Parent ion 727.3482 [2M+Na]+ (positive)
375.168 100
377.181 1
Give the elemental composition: C21H24N2O3. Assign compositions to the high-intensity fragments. 375.168 C21H24N2NaO3+. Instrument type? Bruker timsTOF Pro 2. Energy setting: 20 eV. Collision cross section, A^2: 271.2.
